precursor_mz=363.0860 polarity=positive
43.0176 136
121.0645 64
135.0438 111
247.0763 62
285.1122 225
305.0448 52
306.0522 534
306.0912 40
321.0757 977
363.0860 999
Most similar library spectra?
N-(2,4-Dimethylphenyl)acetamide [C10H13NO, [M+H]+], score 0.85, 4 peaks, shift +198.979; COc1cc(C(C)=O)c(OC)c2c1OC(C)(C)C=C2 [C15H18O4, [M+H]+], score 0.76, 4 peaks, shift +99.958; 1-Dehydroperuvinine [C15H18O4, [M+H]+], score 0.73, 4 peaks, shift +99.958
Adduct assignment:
[M+H-2H2O]+
Formula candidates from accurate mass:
C23H15FN4S (-0.7 ppm), C21H18O8 (-0.8 ppm), C12H26ClF2N2O4PS (-2.3 ppm), C13H26Cl2F2N2O3S (-2.7 ppm), C17H26Cl2FO3P (+4.5 ppm); 105 CHNOPSFCl formulas within 5 ppm
Which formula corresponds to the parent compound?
C21H18O8
Note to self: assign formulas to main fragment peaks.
321.0757 C19H13O5+; 306.0522 C18H10O5+; 43.0176 C2H3O+
Diagnostic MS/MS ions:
135.0438 = methylenedioxybenzyl or methoxybenzoyl
Predicted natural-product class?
Polyketides; Polycyclic aromatic polyketides; Anthracyclines
Please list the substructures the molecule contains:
ketone, phenol, alcohol, methoxy, benzene ring
Please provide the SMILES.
COc1cccc2c1C(=O)c1c(O)c3c(c(O)c1C2=O)CC(O)(C(C)=O)CC3O
What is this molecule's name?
Daunomycinone
Predominant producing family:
Streptomycetaceae
Instrument:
Orbitrap ID-X
Energy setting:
merged NCE 20/30/60
